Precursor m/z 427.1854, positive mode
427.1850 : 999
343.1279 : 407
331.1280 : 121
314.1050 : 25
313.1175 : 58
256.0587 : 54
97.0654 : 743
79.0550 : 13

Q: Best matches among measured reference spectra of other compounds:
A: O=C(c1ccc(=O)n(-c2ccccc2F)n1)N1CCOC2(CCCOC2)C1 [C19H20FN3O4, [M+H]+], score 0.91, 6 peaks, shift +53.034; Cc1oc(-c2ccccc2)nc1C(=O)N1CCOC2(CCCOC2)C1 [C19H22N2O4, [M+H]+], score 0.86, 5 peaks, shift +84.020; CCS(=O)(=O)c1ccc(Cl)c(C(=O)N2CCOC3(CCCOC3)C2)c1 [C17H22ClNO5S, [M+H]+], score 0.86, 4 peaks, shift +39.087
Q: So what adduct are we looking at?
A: [M+H]+
Q: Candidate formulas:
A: C21H25F3N2O4 (+3.5 ppm), C22H26F4N2S (+6.7 ppm), C11H29ClF2N8O3S (+9.7 ppm); 159 CHNOPSFCl formulas within 10 ppm
Q: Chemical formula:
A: C21H25F3N2O4
Q: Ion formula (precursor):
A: C21H26F3N2O4+
Q: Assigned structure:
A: C1CCOCC12CN(C(=O)c1cc(N3CCCC3=O)cc(C(F)(F)F)c1)CC(C)O2
Q: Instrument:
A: Bruker timsTOF Pro 2
Q: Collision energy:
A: 20 eV
Q: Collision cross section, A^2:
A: 200.5
